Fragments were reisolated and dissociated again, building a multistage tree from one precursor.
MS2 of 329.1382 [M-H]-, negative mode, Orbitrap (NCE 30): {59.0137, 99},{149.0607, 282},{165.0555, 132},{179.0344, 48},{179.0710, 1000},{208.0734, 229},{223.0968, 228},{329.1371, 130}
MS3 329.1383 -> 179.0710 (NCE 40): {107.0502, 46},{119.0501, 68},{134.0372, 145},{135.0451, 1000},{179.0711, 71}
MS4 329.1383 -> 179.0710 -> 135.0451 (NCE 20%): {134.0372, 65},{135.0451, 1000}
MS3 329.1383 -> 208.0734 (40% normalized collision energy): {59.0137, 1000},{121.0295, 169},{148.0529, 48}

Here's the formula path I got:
C19H21O5- -(C9H10O2)-> C10H11O3- -(C2H4O)-> C8H7O2-
C19H21O5- -(C8H9O)-> C11H12O4-
Which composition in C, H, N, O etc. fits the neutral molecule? C19H22O5. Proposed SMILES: O=C(CCc1ccc(O)cc1)OCCCc1ccc(O)c(OC)c1. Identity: 3-(4-hydroxy-3-methoxyphenyl)propyl 3-(4-hydroxyphenyl)propanoate.
